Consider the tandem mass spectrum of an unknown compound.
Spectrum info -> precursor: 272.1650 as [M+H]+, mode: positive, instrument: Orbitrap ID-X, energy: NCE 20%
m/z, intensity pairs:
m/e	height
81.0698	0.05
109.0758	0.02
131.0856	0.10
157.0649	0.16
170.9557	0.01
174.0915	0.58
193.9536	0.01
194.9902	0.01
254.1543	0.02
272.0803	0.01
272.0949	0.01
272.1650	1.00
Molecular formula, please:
C17H21NO2
Resolved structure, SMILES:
O=C(NC1CCC(O)CC1)c1ccc2c(c1)CCC=C2
